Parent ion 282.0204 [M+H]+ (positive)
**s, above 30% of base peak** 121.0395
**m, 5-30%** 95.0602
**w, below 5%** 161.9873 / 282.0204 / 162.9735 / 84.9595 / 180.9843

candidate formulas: C8H10ClFN3O3P (-0.4 ppm), C12H9Cl2N3O (+3.0 ppm), C7H8FN3O6S (+4.8 ppm); 23 CHNOPSFCl formulas within 5 ppm
formula: C12H9Cl2N3O
fragments: 121.0395 C6H5N2O+; 95.0602 C5H7N2+
rdbe: 9
smiles: O=C(Nc1cccnc1)Nc1cc(Cl)ccc1Cl
instrument: Orbitrap ID-X
collision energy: NCE 30
